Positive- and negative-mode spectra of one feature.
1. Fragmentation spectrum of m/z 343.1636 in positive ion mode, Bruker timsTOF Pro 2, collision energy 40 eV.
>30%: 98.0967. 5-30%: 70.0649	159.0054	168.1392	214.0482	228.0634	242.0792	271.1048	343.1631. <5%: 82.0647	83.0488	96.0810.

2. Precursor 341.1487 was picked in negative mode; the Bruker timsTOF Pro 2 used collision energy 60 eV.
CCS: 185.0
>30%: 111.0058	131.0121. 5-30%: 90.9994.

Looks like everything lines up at 342.1563 from 343.1636 as [M+H]+; 342.1560 from 341.1487 as [M-H]- neutral.
Q: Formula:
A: C17H21F3N2O2
Q: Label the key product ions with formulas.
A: from the [M+H]+ precursor, 242.0792 C12H11F3NO+; 228.0634 C11H9F3NO+; 159.0054 C7H2F3O+; 98.0967 C6H12N+; 70.0649 C4H8N+
Q: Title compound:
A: 3,4,5-trifluoro-N-{1-[(oxolan-3-yl)methyl]piperidin-4-yl}benzamide
Q: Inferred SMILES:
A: O=C(NC1CCN(CC2CCOC2)CC1)c1cc(F)c(F)c(F)c1
